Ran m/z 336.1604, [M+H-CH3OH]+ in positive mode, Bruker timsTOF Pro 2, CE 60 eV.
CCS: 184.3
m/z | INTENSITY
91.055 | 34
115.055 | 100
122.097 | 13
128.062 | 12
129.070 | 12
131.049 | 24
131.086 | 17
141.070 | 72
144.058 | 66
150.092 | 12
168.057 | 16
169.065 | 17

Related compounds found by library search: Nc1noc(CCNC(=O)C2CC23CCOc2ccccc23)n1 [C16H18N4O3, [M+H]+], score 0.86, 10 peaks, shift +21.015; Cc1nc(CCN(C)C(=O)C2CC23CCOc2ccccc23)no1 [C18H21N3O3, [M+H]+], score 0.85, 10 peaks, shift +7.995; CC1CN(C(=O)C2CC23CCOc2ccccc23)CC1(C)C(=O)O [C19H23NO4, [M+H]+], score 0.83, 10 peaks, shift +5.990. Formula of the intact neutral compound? C22H25NO4. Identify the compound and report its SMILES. COCc1ccc(C2CCCN2C(=O)C2CC23CCOc2ccccc23)o1.
